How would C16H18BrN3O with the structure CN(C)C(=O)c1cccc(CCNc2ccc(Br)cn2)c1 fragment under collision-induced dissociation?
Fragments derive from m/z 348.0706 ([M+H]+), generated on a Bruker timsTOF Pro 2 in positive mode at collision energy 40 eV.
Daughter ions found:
	77.039 = 3 <C6H5+>
	103.054 = 24 <C8H7+>
	105.070 = 2 <C8H9+>
	131.049 = 100 <C9H7O+>
	133.065 = 5 <C9H9O+>
	169.089 = 2
	176.108 = 3 <C11H14NO+>
	181.076 = 2
	184.972 = 2 <C6H6BrN2+>
	275.017 = 6 <C13H12BrN2+>
	303.013 = 10 <C14H12BrN2O+>
CCS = 169.2
